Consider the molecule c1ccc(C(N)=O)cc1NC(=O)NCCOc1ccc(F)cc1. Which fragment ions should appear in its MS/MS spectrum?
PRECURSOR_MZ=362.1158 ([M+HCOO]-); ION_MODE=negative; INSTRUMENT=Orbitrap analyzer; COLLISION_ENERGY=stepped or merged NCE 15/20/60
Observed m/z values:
strong (>30%): 111.0248 [C6H4FO-]
medium (5-30%): 204.0771 [C10H10N3O2-] 316.1097 [C16H15FN3O3-] 135.0561 [C7H7N2O-] 44.9979 41.9983 [CNO-] 160.0519 [C8H6N3O-]
weak (<5%): 91.0189 [C6H3O-]
